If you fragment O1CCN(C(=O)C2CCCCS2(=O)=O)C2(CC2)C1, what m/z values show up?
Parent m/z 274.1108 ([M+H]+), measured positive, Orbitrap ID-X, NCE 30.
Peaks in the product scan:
strong: 114.091 [C6H12NO+]	204.069 [C8H14NO3S+]	205.053 [C8H13O4S+]	274.111 [C12H20NO4S+] | medium: 68.049 [C4H6N+]	85.011 [C4H5S+]	96.081 [C6H10N+]	113.083 [C6H11NO+]	179.037 | weak: 69.070 [C5H9+]	86.060 [C4H8NO+]
